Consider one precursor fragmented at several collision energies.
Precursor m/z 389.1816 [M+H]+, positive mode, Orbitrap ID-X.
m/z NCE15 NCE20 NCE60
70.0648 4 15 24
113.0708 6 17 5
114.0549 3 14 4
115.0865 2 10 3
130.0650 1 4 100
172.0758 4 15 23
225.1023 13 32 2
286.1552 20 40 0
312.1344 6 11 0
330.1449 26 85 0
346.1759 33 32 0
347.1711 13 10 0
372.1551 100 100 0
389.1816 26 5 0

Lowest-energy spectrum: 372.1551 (C19H22N3O5+) on top. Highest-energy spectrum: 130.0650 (C9H8N+) on top.
{"fragments": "372.1551 C19H22N3O5+; 347.1711 C17H23N4O4+; 346.1759 C18H24N3O4+; 330.1449 C17H20N3O4+; 312.1344 C17H18N3O3+; 286.1552 C16H20N3O2+; 225.1023 C14H13N2O+; 172.0758 C11H10NO+", "formula": "C19H24N4O5", "smiles": "CC(=O)c1cn(CCC(=O)NC(CCCNC(N)=O)C(=O)O)c2ccccc12"}
